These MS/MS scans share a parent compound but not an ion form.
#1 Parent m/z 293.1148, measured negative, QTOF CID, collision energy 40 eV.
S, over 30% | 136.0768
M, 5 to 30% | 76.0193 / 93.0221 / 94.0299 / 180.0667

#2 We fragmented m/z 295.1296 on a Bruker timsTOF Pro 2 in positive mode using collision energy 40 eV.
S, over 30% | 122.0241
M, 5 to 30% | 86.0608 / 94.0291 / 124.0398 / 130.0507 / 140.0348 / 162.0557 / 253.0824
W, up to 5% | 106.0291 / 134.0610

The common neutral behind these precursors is 294.1221 from 293.1148 as [M-H]-, 294.1223 from 295.1296 as [M+H]+.
{"formula": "C14H18N2O5", "fragments": "from the [M+H]+ precursor, 253.0824 C11H13N2O5+, 140.0348 C6H6NO3+, 124.0398 C6H6NO2+, 122.0241 C6H4NO2+, 86.0608 C4H8NO+", "smiles": "CC(C)Oc1ccc(C(=O)N2CCOCC2C(=O)O)cn1"}
